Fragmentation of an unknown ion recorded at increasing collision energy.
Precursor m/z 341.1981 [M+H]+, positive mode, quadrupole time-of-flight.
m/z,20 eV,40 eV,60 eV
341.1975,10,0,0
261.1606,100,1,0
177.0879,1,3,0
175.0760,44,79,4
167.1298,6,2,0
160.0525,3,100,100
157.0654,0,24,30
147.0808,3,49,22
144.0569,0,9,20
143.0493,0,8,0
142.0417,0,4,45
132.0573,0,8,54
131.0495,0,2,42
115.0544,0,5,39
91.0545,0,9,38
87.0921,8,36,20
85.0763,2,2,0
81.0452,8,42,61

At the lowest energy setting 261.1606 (C15H21N2O2+) is the base peak; at the highest, 160.0525 (C8H6N3O+) is.
Question: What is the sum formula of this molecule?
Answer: C19H24N4O2
Question: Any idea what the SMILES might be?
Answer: COc1ccc(C2CC2C(=O)N2CCN(Cc3cn[nH]c3)CC2)cc1
